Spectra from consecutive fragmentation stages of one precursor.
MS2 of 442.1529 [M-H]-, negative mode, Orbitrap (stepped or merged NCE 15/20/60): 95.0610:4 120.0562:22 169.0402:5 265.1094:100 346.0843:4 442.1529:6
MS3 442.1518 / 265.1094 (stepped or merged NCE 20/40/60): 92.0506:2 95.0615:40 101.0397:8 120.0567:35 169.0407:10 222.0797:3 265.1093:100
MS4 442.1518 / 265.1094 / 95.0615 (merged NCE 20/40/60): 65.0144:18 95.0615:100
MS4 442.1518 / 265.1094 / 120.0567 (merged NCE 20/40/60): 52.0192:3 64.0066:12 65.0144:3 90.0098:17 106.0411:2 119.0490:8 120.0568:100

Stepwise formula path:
C24H20N5O4-, minus C9H7NO3 gives C15H13N4O-, minus C10H6N2O gives C5H7N2-
Formula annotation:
C24H21N5O4
Structure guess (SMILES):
Cc1cc(C)n(-c2nc(-c3ccccc3)cc(=O)n2CC(=O)Nc2ccc3c(c2)OCO3)n1
